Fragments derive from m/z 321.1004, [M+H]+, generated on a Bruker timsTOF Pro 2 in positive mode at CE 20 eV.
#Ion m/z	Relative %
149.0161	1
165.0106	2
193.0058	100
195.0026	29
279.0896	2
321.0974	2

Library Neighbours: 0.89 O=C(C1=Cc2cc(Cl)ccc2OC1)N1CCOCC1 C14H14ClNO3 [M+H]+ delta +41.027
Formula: C16H17ClN2O3
Precursor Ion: C16H18ClN2O3+
Fragments: 193.0058 C10H6ClO2+
Name: 1-[4-(6-chloro-2H-chromene-3-carbonyl)piperazin-1-yl]ethan-1-one
Smiles: CC(=O)N1CCN(C(=O)C2=Cc3cc(Cl)ccc3OC2)CC1
